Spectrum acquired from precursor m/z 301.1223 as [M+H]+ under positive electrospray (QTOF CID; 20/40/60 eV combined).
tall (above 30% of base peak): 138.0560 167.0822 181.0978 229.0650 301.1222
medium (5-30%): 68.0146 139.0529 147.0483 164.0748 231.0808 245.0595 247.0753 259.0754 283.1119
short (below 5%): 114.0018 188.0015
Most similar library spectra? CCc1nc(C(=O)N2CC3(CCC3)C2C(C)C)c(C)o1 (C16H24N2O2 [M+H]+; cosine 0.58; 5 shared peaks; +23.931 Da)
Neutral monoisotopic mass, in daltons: 300.1144
Formula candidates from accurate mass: C21H16O2 (0.0 ppm), C13H20N2O4S (+2.2 ppm), C16H16F4O (+4.3 ppm), C14H21O5P (+7.9 ppm), C12H23F2O2PS (+8.6 ppm); 43 CHNOPSFCl formulas within 10 ppm
Top-ranked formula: C13H20N2O4S
Which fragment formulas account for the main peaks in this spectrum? 259.0754 C10H15N2O4S+; 247.0753 C9H15N2O4S+; 245.0595 C9H13N2O4S+; 229.0650 C9H13N2O3S+; 181.0978 C9H13N2O2+; 167.0822 C8H11N2O2+; 164.0748 C6H14NO2S+; 138.0560 C7H8NO2+
Exam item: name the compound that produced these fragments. 2,3-dimethyl-4-[3-(propan-2-yl)-1,2-oxazole-5-carbonyl]-1lambda6-thiomorpholine-1,1-dione
Deduced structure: CC(C)c1cc(C(=O)N2CCS(=O)(=O)C(C)C2C)on1
